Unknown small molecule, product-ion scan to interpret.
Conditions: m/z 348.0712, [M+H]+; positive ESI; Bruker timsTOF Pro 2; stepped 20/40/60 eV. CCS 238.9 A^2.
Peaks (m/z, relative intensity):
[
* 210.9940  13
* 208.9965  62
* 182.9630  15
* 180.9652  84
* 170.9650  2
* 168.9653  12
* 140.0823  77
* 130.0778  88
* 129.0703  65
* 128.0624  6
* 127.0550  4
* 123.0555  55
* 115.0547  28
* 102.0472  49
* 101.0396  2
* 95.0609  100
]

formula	C16H18BrN3O
smiles	Cc1cc(CC(=O)NC2(c3ccc(Br)cc3)CCC2)n[nH]1
